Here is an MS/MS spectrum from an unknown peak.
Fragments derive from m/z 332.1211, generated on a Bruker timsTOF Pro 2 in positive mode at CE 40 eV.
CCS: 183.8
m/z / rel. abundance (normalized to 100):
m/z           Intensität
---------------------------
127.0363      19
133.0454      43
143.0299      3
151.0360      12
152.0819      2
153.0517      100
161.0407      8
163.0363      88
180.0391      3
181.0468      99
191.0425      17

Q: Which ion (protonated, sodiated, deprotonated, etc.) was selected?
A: [M+H]+
Q: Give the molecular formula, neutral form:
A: C17H15F2N3O2
Q: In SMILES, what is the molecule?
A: CCCc1nc(-c2noc(C3CC3c3ccc(F)cc3F)n2)co1
Q: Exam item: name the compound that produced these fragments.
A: rac-5-[(1R,2R)-2-(2,4-difluorophenyl)cyclopropyl]-3-(2-propyl-1,3-oxazol-4-yl)-1,2,4-oxadiazole
